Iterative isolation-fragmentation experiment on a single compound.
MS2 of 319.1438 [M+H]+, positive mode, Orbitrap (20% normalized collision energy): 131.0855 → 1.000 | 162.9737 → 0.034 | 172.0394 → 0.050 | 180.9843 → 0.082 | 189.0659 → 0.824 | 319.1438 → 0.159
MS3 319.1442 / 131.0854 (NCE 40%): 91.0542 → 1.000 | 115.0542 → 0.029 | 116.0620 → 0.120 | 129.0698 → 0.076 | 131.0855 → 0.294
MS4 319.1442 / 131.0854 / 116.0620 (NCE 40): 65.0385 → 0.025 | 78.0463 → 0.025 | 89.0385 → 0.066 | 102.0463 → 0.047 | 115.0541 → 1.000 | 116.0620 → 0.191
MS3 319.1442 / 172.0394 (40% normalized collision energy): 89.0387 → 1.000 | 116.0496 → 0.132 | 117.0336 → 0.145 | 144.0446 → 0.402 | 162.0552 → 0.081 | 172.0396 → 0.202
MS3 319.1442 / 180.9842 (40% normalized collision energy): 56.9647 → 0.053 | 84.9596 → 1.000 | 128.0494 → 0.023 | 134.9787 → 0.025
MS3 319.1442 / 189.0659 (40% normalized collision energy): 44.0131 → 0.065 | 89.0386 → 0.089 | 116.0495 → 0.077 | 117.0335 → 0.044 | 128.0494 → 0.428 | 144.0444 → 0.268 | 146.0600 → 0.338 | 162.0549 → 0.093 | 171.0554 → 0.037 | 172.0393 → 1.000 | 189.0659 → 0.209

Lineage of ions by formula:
C20H19N2O2+, minus C10H8N2O2 gives C10H11+, minus CH3 gives C9H8+
C20H19N2O2+, minus C10H13N gives C10H6NO2+
C20H19N2O2+, minus C10H10 gives C10H9N2O2+
Which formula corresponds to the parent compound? C20H18N2O2. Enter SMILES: CC1Cc2ccccc2C1NC(=O)c1c[nH]c(=O)c2ccccc12.
